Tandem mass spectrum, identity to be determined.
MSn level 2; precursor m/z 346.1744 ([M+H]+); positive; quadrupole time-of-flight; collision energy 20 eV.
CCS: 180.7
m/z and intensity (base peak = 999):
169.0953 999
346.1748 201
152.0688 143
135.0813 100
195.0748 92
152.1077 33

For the [M+H]+ case the neutral comes to 346.1744 - 1.0073 = 345.1671 Da.
Taking C16H22F3N3O2 from the 48 candidates at 10 ppm (+2.1 ppm error, RDBE 6).
Going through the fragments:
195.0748 C7H10F3N2O+, loss of C9H13NO
169.0953 C6H12F3N2+, loss of C10H11NO2
152.0688 C6H9F3N+, loss of C10H14N2O2
The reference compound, CCOc1cccc(CNC(=O)NC2CCN(CC(F)(F)F)C2)c1, has the formula C16H22F3N3O2.
